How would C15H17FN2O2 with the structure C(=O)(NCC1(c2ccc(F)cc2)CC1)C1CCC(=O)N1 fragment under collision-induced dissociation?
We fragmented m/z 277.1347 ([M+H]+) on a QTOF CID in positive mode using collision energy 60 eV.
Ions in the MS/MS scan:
strong (>30%): 101.0387 [C8H5+] 109.0451 [C7H6F+] 121.0451 [C8H6F+]
medium (5-30%): 75.0227 [C6H3+] 83.0293 84.0446 [C4H6NO+] 95.0295 [C6H4F+] 127.0546 [C10H7+] 128.0627 133.0451 [C9H6F+] 134.0524 [C9H7F+] 146.0529 [C10H7F+]
weak (<5%): 74.0154 [C6H2+] 129.0458 136.0554 [C8H7FN+] 137.0635 [C8H8FN+] 147.0603 [C10H8F+]
